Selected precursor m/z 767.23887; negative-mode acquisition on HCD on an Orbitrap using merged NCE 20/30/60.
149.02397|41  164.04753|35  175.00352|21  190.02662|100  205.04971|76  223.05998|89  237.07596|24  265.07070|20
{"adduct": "[M-H]-", "formula": "C35H44O19", "fragments": "223.05998 C11H11O5-, 205.04971 C11H9O4-, 190.02662 C10H6O4-", "class": "Cinnamic acids and derivatives", "np_class": "Shikimates and Phenylpropanoids > Lignans", "groups": "ester; phenol; alcohol; methoxy; glycoside; benzene ring", "smiles": "COc1cc(C=CC(=O)OCC2OC(OC3(CO)OC(CO)C(O)C3OC(=O)C=Cc3cc(OC)c(OC)c(OC)c3)C(O)C(O)C2O)cc(OC)c1O", "name": "Tenuifoliside C", "reported_from": "Polygala tenuifolia, Polygala sibirica, Polygala glomerata, Polygala amarella and 3 more"}
